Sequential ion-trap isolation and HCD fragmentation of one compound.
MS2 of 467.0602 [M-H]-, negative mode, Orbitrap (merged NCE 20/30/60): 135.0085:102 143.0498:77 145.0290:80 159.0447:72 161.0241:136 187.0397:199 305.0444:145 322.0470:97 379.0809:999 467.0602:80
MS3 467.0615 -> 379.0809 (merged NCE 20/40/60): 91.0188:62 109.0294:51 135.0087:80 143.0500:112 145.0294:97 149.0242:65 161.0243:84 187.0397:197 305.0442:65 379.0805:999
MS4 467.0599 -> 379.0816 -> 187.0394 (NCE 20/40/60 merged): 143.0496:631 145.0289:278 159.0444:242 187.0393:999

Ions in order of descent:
C23H15O11- -(C2O4)-> C21H15O7- -(C10H8O4)-> C11H7O3-
{"formula": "C23H16O11", "class": "Benzopyrans / 1-benzopyrans", "smiles": "OC(COc1cccc2oc(C(=O)O)cc(=O)c12)COc1cccc2oc(C(=O)O)cc(=O)c12", "name": "cromolyn"}
